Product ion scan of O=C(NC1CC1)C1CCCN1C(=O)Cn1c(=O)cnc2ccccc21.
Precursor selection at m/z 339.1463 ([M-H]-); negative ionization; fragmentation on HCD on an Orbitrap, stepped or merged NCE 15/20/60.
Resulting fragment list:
large (>30%) at m/z 145.0405; 159.0557.
medium (5-30%) at m/z 117.0456; 131.0614; 153.1030; 185.0352; 339.1449.
small (<5%) at m/z 54.0347; 102.0351; 129.0461; 133.0401; 147.0568.
